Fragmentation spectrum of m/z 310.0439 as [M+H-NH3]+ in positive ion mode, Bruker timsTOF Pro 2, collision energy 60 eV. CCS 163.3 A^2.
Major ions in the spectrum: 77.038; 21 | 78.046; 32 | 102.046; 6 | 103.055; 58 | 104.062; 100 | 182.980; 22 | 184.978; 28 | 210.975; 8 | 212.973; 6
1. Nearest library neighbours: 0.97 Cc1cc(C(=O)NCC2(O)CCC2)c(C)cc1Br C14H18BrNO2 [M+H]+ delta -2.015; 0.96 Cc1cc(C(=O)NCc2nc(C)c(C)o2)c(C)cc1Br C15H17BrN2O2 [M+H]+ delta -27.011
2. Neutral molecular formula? C14H19BrN2O2
3. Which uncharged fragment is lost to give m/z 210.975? C5H9NO
4. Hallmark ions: 77.038 = phenyl
5. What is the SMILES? Cc1cc(C(=O)NCC(C)(C)C(N)=O)c(C)cc1Br
